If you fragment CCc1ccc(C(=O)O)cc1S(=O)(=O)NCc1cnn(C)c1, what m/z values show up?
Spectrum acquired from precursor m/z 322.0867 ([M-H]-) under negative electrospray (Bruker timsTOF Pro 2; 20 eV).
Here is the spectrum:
mz: [174.034, 184.043, 278.097, 322.086]
intensity: [11, 95, 100, 99]
assignment: ["C5H8N3O2S-", "C8H10NO2S-", "C13H16N3O2S-", "C14H16N3O4S-"]
